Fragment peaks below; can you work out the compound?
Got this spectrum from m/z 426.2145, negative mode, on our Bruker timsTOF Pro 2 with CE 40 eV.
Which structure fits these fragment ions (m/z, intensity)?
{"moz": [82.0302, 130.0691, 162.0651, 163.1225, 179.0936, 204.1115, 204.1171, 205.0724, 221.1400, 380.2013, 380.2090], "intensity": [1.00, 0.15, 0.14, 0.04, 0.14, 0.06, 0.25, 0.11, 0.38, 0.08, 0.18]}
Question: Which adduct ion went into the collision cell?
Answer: [M+HCOO]-
Question: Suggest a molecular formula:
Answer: C21H27N5O2
Question: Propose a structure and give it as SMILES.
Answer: C1(=O)CCC(NC(=O)N2Cc3ccccc3C2C)C(c2ccnn2C(C)C)N1
